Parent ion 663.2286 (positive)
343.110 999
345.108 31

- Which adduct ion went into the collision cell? [2M+Na]+
- Neutral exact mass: 320.1195
- Give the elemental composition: C16H20N2O3S
- MS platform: Bruker timsTOF Pro 2
- Collision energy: 20/40/60 eV combined
- Collision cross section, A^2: 239.5
